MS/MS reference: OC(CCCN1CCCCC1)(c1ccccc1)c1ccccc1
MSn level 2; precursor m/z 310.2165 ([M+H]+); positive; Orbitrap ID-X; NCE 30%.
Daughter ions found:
```
91.0538(0.39) "C7H7+"
98.0960(0.04) "C6H12N+"
129.0695(0.82) "C10H9+"
207.1166(0.06) "C16H15+"
292.2060(1.00) "C21H26N+"
```
